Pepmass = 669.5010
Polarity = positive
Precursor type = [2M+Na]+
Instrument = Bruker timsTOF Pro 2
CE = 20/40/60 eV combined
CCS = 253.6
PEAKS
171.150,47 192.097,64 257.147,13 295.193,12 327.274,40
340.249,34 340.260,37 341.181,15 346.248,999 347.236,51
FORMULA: C18H33N3O2
FRAGMENTS: 171.150 C9H19N2O+
SMILES: CCOC1CC(CCNC(=O)N2CCCC23CCN(C)CC3)C1
